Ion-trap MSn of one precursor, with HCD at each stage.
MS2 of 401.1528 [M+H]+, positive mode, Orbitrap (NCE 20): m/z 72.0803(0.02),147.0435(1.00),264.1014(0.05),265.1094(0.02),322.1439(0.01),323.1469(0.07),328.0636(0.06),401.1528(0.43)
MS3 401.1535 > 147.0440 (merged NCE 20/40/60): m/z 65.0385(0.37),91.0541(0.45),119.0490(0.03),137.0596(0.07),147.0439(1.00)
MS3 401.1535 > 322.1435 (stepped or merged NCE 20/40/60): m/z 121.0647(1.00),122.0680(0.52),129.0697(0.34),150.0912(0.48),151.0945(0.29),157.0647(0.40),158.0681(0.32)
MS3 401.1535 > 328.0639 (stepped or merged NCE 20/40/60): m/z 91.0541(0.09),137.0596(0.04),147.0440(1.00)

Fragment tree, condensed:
C21H25N2O4S+ -(C12H18N2O2S)-> C9H7O2+
C21H25N2O4S+ -(C4H11N)-> C17H14NO4S+
{"formula": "C21H24N2O4S", "smiles": "CCN(CC)S(=O)(=O)c1ccc2c(c1)CCN2C(=O)c1ccc2c(c1)CCO2"}
